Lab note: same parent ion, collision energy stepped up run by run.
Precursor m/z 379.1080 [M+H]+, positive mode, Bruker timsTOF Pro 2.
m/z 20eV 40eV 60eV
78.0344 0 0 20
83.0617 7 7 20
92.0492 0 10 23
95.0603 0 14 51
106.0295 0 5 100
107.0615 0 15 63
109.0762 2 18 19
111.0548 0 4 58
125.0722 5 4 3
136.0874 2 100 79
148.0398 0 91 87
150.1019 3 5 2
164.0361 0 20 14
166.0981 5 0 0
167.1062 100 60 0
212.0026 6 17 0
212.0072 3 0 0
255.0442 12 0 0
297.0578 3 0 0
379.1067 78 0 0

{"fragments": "255.0442 C10H11N2O4S+, 212.0026 C8H6NO4S+, 148.0398 C8H6NO2+, 136.0874 C7H10N3+, 111.0548 C5H7N2O+, 109.0762 C6H9N2+, 107.0615 C6H7N2+, 106.0295 C6H4NO+", "formula": "C16H18N4O5S", "smiles": "Cn1cc(C2CN(S(=O)(=O)c3ccc4c(c3)NC(=O)CO4)CCO2)cn1"}
